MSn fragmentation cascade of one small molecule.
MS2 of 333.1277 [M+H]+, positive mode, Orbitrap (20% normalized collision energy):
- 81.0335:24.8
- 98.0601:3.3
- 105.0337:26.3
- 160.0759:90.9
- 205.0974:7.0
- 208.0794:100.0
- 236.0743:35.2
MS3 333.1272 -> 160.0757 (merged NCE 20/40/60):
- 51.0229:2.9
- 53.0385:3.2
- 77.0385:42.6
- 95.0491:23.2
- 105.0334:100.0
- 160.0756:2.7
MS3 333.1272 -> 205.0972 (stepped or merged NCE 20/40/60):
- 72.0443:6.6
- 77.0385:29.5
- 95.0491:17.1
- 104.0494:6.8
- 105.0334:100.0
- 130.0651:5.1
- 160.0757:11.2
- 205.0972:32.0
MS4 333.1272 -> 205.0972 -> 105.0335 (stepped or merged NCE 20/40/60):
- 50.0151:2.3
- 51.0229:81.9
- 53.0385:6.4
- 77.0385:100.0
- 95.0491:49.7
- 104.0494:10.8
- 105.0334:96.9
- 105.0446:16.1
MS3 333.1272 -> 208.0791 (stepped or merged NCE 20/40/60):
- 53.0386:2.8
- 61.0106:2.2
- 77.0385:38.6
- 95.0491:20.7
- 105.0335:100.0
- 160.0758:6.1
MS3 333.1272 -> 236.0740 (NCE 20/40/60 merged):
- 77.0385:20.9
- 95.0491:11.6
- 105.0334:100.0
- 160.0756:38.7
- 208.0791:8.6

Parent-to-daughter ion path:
C17H21N2O3S+ -(C7H11NO2S)-> C10H10NO+
C17H21N2O3S+ -(C6H8OS)-> C11H13N2O2+ -(C4H8N2O)-> C7H5O+
C17H21N2O3S+ -(C6H7NO2)-> C11H14NOS+
C17H21N2O3S+ -(C5H7NO)-> C12H14NO2S+
So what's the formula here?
C17H20N2O3S
Any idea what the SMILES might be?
o1cccc1CNC(=O)C(CCSC)NC(=O)c1ccccc1
